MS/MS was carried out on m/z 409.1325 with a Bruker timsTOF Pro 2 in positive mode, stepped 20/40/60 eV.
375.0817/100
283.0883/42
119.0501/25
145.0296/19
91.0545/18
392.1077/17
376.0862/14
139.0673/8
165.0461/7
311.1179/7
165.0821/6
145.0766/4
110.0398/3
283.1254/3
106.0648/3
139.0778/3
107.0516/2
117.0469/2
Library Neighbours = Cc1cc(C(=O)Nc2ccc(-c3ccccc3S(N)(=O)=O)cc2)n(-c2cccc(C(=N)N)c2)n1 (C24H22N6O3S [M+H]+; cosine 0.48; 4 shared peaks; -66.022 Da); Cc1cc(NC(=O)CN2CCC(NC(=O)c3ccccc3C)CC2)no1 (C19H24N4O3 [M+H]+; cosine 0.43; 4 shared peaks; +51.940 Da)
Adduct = [M+NH4]+
Neutral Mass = 391.1002
Formula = C18H18FN3O4S
Fragments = 392.1077 C18H19FN3O4S+; 375.0817 C18H16FN2O4S+; 283.0883 C16H12FN2O2+; 139.0673 C7H8FN2+; 91.0545 C7H7+
Diagnostic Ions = 91.0545 = benzyl/tropylium
Smiles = NC(=O)c1ccc(CC(=O)Nc2cc(N3CCCS3(=O)=O)ccc2F)cc1
